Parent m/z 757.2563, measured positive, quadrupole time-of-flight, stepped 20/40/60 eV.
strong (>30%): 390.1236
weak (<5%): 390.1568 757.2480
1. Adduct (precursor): [2M+Na]+
2. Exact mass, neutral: 367.1332
3. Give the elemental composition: C20H18FN3O3
